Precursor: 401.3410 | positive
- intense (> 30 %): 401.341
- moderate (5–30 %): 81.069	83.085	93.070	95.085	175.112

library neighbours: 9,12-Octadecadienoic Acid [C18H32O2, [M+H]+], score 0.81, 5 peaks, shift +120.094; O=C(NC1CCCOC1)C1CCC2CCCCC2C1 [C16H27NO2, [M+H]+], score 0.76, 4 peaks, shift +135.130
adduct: [M+H]+
formula: C27H44O2
rdbe: 6
class: Steroids and steroid derivatives
smiles: C12CCC3(C)C(C(C)CCCC(C)C)CCC3C1C(=O)C=C1CC(O)CCC12C
name: 7-Ketocholesterol
instrument: Orbitrap ID-X
collision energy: merged NCE 20/45/60
